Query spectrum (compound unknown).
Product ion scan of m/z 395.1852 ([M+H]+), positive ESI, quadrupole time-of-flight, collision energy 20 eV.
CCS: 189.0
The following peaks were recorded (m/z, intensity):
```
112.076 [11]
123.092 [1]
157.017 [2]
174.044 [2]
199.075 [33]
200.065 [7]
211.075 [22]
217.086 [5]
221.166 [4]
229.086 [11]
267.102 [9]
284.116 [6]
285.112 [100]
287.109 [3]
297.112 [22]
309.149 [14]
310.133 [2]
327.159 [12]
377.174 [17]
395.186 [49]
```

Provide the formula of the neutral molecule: C19H27ClN4O3
Best-matching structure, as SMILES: C1CC1C(=O)N1CCN(C(=O)c2nn(C)c(C)c2Cl)CCC12CCOCC2
